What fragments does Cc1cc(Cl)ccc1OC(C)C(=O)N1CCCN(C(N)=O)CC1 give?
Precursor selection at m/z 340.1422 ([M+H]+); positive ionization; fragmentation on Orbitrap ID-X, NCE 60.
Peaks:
mid:
57.057 68.049 70.065 99.091 134.072 169.005
high:
55.018 56.049 58.065 82.065 83.073 84.080 101.107 105.070 112.075 125.015 127.086 141.010 141.046 169.042
